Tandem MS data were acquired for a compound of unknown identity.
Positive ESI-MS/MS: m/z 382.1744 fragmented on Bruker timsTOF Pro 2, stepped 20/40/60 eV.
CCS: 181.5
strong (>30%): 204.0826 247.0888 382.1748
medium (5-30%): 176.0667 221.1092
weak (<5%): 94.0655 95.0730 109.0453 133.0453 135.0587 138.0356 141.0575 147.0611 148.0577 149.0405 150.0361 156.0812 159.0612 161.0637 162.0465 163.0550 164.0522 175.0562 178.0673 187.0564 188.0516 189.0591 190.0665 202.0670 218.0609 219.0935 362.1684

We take [M+H]+, so the intact neutral weighs 382.1744 - 1.0073 = 381.1671 Da.
Taking C19H22F3N3O2 from the 82 candidates at 10 ppm (+1.9 ppm error, RDBE 9).
Product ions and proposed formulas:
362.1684 C19H22F2N3O2+, loss of hydrogen fluoride (FH)
247.0888 C13H12FN2O2+, loss of C6H11F2N
95.0730 C6H9N+, loss of C13H14F3N2O2
94.0655 C6H8N+, loss of C13H15F3N2O2
Explained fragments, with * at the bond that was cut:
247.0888 *C(=O)N1CCC(c2noc3cc(F)ccc23)CC1
Record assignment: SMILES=C1CCC(CNC(=O)N2CCC(c3noc4cc(F)ccc34)CC2)C1(F)F; formula=C19H22F3N3O2
Stereochemistry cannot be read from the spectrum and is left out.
